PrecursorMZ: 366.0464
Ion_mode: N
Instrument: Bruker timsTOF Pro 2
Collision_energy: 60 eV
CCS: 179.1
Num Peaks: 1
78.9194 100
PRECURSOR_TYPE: [M-H]-. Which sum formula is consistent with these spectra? C15H18BrN3O3. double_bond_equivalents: 8. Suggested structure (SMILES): O=C(NC1CCN(C2CCOCC2)C1=O)c1ccncc1Br. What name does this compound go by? 3-bromo-N-[1-(oxan-4-yl)-2-oxopyrrolidin-3-yl]pyridine-4-carboxamide.
